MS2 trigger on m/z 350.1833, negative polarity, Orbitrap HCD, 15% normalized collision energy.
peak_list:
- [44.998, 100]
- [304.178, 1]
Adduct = [M+HCOO]-
Formula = C15H23N5O2
Smiles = O=C(NC1CCC(O)CC1)N1CCN(c2cnccn2)CC1
